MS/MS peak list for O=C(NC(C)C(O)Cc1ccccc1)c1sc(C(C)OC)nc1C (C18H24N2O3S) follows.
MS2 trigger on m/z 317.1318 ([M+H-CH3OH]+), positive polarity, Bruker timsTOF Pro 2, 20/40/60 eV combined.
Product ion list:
m/z;height [%]
73.011;6.6
84.081;4.9
91.055;32.1
94.067;3.0
112.022;5.9
113.030;24.5
126.037;50.7
128.053;100.0
129.071;7.7
147.080;5.4
154.033;17.1
317.134;6.3
Ion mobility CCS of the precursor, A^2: 174.8
